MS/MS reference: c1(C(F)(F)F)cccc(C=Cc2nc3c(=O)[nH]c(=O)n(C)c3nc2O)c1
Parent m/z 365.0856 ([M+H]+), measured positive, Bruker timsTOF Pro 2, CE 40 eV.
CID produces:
Intense [above 30% of base peak] | 191.0312	274.0799	294.0854	302.0744	308.0707 [C16H9FN4O2+]	345.0803 [C16H11F2N4O3+]
Moderate [5-30%] | 254.0729	317.0844 [C15H11F2N4O2+]
Collision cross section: 187.5
